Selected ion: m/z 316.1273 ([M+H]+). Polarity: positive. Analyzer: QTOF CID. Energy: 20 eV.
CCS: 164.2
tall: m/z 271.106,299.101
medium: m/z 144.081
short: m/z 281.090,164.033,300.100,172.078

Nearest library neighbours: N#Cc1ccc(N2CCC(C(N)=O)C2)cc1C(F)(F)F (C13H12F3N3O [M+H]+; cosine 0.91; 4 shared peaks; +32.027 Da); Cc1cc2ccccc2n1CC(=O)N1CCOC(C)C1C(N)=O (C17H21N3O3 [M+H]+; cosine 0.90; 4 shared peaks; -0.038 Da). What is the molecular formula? C14H16F3N3O2. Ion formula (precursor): C14H17F3N3O2+. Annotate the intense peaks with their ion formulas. 299.101 C14H14F3N2O2+; 281.090 C14H12F3N2O+; 271.106 C13H14F3N2O+; 144.081 C10H10N+. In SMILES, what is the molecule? Cc1cccc(NC2CCN(CC(F)(F)F)C2=O)c1C(N)=O. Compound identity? 2-methyl-6-{[2-oxo-1-(2,2,2-trifluoroethyl)pyrrolidin-3-yl]amino}benzamide.
